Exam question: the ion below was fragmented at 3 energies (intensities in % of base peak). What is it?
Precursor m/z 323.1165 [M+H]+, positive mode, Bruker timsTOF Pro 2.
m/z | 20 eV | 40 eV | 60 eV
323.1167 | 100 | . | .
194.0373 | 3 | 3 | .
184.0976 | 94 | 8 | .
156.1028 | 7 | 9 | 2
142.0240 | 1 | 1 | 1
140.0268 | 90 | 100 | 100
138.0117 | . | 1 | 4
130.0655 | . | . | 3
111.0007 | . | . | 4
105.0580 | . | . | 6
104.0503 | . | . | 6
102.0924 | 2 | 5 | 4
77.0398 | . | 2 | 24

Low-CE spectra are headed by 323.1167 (C16H20ClN2O3+); high-CE spectra are headed by 140.0268 (C7H7ClN+).
FRAGMENTS: 184.0976 C9H14NO3+; 140.0268 C7H7ClN+; 77.0398 C6H5+
FORMULA: C16H19ClN2O3
SMILES: O=C(C1CC(=O)N(c2ccccc2Cl)C1)N1CCCOCC1
